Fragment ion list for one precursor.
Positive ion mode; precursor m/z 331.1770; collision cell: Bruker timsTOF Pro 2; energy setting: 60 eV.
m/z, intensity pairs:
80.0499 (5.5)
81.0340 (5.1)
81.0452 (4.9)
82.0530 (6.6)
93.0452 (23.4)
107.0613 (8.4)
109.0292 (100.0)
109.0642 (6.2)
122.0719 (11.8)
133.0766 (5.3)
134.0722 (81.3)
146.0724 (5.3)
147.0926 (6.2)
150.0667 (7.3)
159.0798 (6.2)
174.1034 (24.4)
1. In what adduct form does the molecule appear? [M+H]+
2. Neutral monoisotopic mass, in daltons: 330.1692
3. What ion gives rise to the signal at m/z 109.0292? C6H5O2+
4. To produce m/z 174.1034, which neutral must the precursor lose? C7H11NO3
5. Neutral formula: C17H22N4O3
6. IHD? 9
7. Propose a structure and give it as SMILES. COC1CC(CNC(=O)c2occc2C)N(c2cc(C)ncn2)C1
8. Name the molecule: N-{[(2S,4S)-4-methoxy-1-(6-methylpyrimidin-4-yl)pyrrolidin-2-yl]methyl}-3-methylfuran-2-carboxamide
